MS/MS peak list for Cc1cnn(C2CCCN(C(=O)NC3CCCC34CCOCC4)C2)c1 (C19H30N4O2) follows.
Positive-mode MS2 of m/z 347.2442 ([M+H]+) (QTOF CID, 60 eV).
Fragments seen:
77.040 3 C6H5+
79.055 3 C6H7+
82.066 2 C5H8N+
83.062 12 C4H7N2+
84.082 100 C5H10N+
91.055 3 C7H7+
93.071 6 C7H9+
95.061 16 C5H7N2+
95.086 19 C7H11+
110.061 4 C6H8NO+
121.077 6 C7H9N2+
149.109 4 C9H13N2+
192.114 18 C10H14N3O+
CCS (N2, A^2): 184.2
